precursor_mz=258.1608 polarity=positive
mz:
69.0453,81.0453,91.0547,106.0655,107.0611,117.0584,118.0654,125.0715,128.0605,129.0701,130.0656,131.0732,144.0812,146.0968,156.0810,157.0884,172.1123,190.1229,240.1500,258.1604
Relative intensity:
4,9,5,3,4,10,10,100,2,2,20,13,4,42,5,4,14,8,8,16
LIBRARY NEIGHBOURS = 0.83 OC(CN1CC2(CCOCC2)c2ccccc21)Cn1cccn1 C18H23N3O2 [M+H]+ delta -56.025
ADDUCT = [M+H]+
NEUTRAL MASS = 257.1528
CANDIDATE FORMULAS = C7H21ClFN7 (+1.6 ppm), C15H19N3O (+2.8 ppm), C14H24ClNO (-4.3 ppm), C10H19F4N3 (+7.8 ppm), C8H16FN9 (+8.8 ppm); 8 CHNOPSFCl formulas within 10 ppm
FORMULA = C15H19N3O
FRAGMENTS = 146.0968 C10H12N+, 130.0656 C9H8N+, 125.0715 C6H9N2O+
SMILES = CC1CN(CC(O)Cn2cccn2)c2ccccc21
INSTRUMENT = Bruker timsTOF Pro 2
COLLISION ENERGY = 20/40/60 eV combined
CCS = 156.4
